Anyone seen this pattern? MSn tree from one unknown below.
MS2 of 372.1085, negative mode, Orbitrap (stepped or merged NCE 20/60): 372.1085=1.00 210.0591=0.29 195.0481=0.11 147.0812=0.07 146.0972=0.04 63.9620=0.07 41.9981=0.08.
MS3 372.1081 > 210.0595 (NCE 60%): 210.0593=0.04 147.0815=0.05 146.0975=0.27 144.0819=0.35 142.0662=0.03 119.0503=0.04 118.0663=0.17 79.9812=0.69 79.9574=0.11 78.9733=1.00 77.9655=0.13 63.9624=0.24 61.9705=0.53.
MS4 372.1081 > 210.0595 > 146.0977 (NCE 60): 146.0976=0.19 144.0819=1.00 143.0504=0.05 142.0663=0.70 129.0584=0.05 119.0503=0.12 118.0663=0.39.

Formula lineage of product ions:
C17H20F2NO4S- -(C7H8F2O2)-> C10H12NO2S-
Adduct	[M-H]-
Formula	C17H21F2NO4S
Smiles	O=C(NS(=O)(=O)c1ccc2c(c1)CCCC2)C(F)(F)C1CCOCC1
Name	2,2-difluoro-2-(oxan-4-yl)-N-(5,6,7,8-tetrahydronaphthalene-2-sulfonyl)acetamide
